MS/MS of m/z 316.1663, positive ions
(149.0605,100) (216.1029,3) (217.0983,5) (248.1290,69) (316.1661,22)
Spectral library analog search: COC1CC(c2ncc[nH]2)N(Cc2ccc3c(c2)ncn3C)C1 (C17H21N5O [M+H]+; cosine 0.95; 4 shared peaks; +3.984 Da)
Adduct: [M+H]+
Exact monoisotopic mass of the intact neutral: 315.1583
Provide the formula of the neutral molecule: C17H21N3O3
Which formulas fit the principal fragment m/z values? 248.1290 C14H18NO3+, 149.0605 C9H9O2+
What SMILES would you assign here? COC1CC(c2ncc[nH]2)N(Cc2ccc3c(c2)OCCO3)C1
Known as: 2-[(4R)-1-[(2,3-dihydro-1,4-benzodioxin-6-yl)methyl]-4-methoxypyrrolidin-2-yl]-1H-imidazole
Instrument: Bruker timsTOF Pro 2
CE: 20 eV
CCS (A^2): 172.8
